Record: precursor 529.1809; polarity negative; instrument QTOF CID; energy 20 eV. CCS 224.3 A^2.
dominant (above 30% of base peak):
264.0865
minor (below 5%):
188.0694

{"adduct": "[2M-H]-", "formula": "C13H15NO5", "precursor_ion": "C26H29N2O10-", "fragments": "264.0865 C13H14NO5-", "smiles": "COc1ccc(C(=O)NC2(C(=O)O)CC2)c(OC)c1"}
